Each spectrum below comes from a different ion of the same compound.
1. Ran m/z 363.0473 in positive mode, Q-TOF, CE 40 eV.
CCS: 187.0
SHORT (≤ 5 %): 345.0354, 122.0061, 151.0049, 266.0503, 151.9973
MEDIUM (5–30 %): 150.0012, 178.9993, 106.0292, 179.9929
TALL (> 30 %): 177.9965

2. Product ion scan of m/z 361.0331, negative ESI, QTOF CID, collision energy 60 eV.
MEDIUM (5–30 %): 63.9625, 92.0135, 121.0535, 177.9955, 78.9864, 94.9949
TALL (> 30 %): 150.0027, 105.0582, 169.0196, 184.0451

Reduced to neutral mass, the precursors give 362.0400 from 363.0473 as [M+H]+; 362.0404 from 361.0331 as [M-H]-.
{"formula": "C16H14N2O4S2", "fragments": "from the [M-H]- precursor, 184.0451 C8H10NO2S-, 169.0196 C7H7NO2S-, 150.0027 C7H4NOS-, 105.0582 C7H7N-, 63.9625 O2S-", "smiles": "Cc1cc(NC(=O)c2csc(-c3ccoc3)n2)ccc1S(C)(=O)=O", "name": "2-(furan-3-yl)-N-(4-methanesulfonyl-3-methylphenyl)-1,3-thiazole-4-carboxamide"}
